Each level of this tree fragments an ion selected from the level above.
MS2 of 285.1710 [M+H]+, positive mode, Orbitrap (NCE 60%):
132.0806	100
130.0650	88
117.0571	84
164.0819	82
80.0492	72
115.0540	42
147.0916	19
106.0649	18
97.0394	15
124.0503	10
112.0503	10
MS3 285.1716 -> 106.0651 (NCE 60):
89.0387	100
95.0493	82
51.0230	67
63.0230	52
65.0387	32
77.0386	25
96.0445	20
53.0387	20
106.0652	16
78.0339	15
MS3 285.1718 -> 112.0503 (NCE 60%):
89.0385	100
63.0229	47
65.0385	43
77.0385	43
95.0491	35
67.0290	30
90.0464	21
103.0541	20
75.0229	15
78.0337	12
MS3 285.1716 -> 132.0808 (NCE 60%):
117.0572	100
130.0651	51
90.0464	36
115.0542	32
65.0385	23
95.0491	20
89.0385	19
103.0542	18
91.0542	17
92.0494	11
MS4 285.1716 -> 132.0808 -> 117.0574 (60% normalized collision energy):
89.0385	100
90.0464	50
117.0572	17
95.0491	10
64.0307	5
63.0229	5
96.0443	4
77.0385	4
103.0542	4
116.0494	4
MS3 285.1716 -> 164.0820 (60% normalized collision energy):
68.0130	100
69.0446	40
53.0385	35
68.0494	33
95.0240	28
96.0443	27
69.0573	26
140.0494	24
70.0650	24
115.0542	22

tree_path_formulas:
C16H21N4O+ -(C9H13N3O)-> C7H8N+
C16H21N4O+ -(C7H11N3O)-> C9H10N+ -(CH3)-> C8H7N+
C16H21N4O+ -(C8H11N)-> C8H10N3O+
{"formula": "C16H20N4O", "smiles": "CC(C)Oc1nccnc1N1CCCC1c1cccnc1"}
